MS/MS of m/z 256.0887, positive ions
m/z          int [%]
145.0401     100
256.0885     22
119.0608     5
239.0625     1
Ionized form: [M+H]+. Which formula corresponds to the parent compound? C14H10FN3O. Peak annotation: 145.0401 C8H5N2O+; 119.0608 C7H7N2+. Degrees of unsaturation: 11. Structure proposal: O=C(Nc1ccccc1F)c1cnn2ccccc12. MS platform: Bruker timsTOF Pro 2. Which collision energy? 20 eV. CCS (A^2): 154.2.
